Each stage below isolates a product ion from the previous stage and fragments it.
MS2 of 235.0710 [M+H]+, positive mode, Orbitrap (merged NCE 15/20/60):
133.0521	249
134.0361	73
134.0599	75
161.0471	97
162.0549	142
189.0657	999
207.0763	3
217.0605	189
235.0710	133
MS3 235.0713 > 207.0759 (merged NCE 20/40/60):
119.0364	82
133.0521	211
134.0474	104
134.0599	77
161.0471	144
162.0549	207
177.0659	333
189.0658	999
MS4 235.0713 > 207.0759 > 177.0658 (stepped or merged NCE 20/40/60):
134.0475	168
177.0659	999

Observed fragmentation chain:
C11H11N2O4+ -(CO)-> C10H11N2O3+ -(CH2O)-> C9H9N2O2+
{"formula": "C11H10N2O4", "smiles": "COc1ccc2cnn(CC(=O)O)c(=O)c2c1"}
